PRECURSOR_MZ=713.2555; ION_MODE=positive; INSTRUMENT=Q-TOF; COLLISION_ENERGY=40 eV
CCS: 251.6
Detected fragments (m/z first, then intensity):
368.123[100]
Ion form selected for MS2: [2M+Na]+
What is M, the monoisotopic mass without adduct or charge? 345.1325
Deduce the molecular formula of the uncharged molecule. C17H19N3O5
Key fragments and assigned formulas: 368.123 C17H19N3NaO5+
From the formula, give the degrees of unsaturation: 10
